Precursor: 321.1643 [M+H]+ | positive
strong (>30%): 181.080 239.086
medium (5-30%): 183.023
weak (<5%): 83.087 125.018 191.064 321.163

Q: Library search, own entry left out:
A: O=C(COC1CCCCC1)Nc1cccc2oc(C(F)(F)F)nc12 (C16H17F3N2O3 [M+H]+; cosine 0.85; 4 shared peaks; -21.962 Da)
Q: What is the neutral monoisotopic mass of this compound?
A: 320.1558
Q: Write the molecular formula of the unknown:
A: C17H24N2O2S
Q: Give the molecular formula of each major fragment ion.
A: 239.086 C11H15N2O2S+, 181.080 C9H13N2S+
Q: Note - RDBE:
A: 7
Q: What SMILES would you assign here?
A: N#Cc1sc(C(C)(C)C)cc1NC(=O)COC1CCCCC1
Q: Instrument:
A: Bruker timsTOF Pro 2
Q: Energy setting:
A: 20 eV
Q: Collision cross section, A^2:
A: 198.2
